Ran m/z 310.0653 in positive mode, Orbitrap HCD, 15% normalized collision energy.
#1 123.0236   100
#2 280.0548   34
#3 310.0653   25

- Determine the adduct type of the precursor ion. [M+H]+
- Which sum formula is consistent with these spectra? C13H12FN3O3S
- Fragment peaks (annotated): 280.0548 C12H11FN3O2S+; 123.0236 C7H4FO+
- Output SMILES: CSc1nnc(C)c(=O)n1COC(=O)c1cccc(F)c1
